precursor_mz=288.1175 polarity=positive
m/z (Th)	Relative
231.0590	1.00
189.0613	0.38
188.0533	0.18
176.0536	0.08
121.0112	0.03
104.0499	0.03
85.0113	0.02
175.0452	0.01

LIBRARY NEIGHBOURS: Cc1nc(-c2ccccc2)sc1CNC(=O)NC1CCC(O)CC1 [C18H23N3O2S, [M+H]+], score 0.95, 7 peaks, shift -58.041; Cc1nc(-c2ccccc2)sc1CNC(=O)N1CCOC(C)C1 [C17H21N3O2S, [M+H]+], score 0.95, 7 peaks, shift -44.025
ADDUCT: [M+H]+
NEUTRAL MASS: 287.1092
FORMULA: C15H17N3OS
FRAGMENTS: 231.0590 C12H11N2OS+, 189.0613 C11H11NS+, 188.0533 C11H10NS+
SMILES: O=C(NCc1sc(-c2ccccc2)nc1C)NC1CC1
INSTRUMENT: Bruker timsTOF Pro 2
COLLISION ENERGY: 40 eV
